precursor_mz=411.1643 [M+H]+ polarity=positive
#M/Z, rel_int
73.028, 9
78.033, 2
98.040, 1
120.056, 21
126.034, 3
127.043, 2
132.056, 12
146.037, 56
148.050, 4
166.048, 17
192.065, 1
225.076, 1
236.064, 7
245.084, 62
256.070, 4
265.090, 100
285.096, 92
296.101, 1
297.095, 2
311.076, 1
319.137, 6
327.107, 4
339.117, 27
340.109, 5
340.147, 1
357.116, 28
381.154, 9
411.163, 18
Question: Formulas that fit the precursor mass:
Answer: C19H21F3N4O3 (+1.1 ppm), C12H29F2N4O5PS (+1.4 ppm), C15H29F3O7S (-3.9 ppm), C16H25F3N4O3S (-7.1 ppm), C19H27N2O6P (-8.9 ppm); 155 CHNOPSFCl formulas within 10 ppm
Question: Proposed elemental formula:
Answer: C19H21F3N4O3
Question: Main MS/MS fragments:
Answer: 381.154 C18H20F3N4O2+; 357.116 C15H16F3N4O3+; 285.096 C12H12F3N4O+; 265.090 C12H11F2N4O+; 245.084 C12H10FN4O+; 166.048 C6H7F3NO+; 132.056 C7H6N3+; 120.056 C6H6N3+
Question: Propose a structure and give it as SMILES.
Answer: O=C(CCOCC1CC1)N1CCC(c2nc(-c3cccnc3)no2)(C(F)(F)F)C1
Question: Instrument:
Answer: Bruker timsTOF Pro 2
Question: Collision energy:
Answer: 40 eV
Question: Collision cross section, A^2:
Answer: 185.9
